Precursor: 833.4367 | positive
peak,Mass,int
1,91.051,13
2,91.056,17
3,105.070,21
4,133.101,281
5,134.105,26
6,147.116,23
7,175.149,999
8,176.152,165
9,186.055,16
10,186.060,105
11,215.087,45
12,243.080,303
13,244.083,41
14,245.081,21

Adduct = [2M+H]+
Formula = C23H32N2O3S
Fragments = 243.080 C10H15N2O3S+; 186.060 C8H12NO2S+; 175.149 C13H19+; 133.101 C10H13+
Groups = amide, sulfone, secondary amine, benzene ring
Smiles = Cc1ccc(S(C)(=O)=O)cc1NC(=O)CNC(c1ccc(C(C)C)cc1)C(C)C
Instrument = Bruker timsTOF Pro 2
Collision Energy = 60 eV
Ccs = 288.8
